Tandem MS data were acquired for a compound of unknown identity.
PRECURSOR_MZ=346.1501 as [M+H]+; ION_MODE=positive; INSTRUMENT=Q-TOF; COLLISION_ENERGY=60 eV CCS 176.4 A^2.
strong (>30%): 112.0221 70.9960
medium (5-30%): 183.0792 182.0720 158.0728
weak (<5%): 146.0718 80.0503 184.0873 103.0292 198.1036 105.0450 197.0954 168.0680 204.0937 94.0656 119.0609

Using [M+H]+, the arithmetic 346.1501 - 1.0073 gives 345.1428 Da for M.
Neutral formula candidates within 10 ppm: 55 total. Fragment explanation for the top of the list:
C17H20FN5S +1.4 ppm, 100%
C14H21F2N5OS -1.9 ppm, 94%
C14H18F3N5O2 +4.5 ppm, 94%
C9H16F5N9 -6.0 ppm, 92%
Fragment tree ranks C17H20FN5S first (+1.4 ppm, RDBE 10).
Which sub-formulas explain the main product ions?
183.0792 C11H9N3+, loss of C6H12FN2S
182.0720 C11H8N3+, loss of C6H13FN2S
158.0728 C9H8N3+, loss of C8H13FN2S
146.0718 C8H8N3+, loss of C9H13FN2S
112.0221 C5H6NS+, loss of C12H15FN4
Observed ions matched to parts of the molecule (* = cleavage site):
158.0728 *C(*)CN(C)c1ncccc1C#N
146.0718 *CN(C)c1ncccc1C#N
112.0221 *Cc1csc(C)n1
What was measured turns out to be Cc1nc(CN2CC(F)CC2CN(C)c2ncccc2C#N)cs1, i.e. C17H20FN5S.
